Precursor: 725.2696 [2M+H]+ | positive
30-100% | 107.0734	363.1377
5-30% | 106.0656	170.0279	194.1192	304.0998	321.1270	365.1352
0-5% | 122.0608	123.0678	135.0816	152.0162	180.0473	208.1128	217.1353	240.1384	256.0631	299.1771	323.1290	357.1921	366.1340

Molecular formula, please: C18H22N2O4S
Total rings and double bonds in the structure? 9
What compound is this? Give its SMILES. COc1ccc(CCNC(C)=O)cc1S(=O)(=O)N(C)c1ccccc1
Identify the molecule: N-(2-{4-methoxy-3-[methyl(phenyl)sulfamoyl]phenyl}ethyl)acetamide
Instrument: Bruker timsTOF Pro 2
Energy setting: stepped 20/40/60 eV
Collision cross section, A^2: 251.8
